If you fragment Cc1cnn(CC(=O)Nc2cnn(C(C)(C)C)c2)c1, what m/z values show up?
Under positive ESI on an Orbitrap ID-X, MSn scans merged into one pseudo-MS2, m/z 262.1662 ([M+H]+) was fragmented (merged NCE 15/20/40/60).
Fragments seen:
Mz = [41.0387,54.0339,57.0700,65.0386,68.0495,69.0448,83.0605,95.0605,96.0558,123.0554,188.0932,206.1036,262.1663];
abundance = [4,2,6,4,10,2,3,92,7,2,6,100,14];
